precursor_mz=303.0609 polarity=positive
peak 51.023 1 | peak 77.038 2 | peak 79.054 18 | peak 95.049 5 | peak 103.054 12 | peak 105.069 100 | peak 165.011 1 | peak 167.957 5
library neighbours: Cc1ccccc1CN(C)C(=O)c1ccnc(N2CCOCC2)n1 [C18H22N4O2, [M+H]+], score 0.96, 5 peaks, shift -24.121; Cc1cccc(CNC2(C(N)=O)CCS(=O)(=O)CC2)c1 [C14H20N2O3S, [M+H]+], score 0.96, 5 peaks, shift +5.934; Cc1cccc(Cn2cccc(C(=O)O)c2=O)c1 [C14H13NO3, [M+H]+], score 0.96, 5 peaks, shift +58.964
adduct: [M+H]+
formula: C15H14N2OS2
fragments: 167.957 C6H2NOS2+, 105.069 C8H9+, 103.054 C8H7+, 79.054 C6H7+
smiles: Cn1c(SCCc2ccccc2)nc2ccsc2c1=O
instrument: Orbitrap ID-X
collision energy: 60% (normalized)
